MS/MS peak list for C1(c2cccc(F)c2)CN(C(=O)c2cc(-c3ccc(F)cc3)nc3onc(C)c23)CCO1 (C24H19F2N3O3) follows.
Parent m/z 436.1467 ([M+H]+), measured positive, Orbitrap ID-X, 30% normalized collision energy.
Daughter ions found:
227.061 5 C13H8FN2O+
239.062 6 C14H8FN2O+
255.056 15 C14H8FN2O2+
257.072 100 C14H10FN2O2+
271.088 7
283.088 50 C16H12FN2O2+
298.098 66 C16H13FN3O2+
299.082 7 C16H12FN2O3+
436.149 6 C24H20F2N3O3+
